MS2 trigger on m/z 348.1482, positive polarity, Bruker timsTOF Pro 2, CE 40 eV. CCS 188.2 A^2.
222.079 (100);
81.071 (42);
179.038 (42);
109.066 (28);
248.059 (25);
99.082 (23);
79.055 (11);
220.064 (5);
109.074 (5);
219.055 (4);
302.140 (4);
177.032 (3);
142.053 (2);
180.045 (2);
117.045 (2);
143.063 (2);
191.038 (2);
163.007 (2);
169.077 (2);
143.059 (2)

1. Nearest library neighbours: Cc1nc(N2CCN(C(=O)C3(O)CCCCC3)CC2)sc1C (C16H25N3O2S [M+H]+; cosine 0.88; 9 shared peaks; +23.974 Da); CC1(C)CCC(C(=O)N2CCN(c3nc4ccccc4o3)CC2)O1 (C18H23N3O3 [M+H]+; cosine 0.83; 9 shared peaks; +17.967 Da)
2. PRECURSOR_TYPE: [M+H]+
3. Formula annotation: C18H22ClN3O2
4. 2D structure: c1cc(C#N)cc(Cl)c1N1CCN(C(=O)C2(O)CCCCC2)CC1
